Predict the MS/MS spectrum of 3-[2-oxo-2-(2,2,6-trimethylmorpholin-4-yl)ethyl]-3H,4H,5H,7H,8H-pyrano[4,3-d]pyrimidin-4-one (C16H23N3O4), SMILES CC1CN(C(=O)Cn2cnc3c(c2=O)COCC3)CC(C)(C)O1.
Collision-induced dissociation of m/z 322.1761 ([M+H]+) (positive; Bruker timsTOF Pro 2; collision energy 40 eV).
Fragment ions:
322.1765:285 292.1664:915 193.0619:157 170.1186:51 165.0667:169 163.0512:104 142.1233:999 137.0716:116 135.0561:177 128.1077:220 112.1131:216 110.0970:57
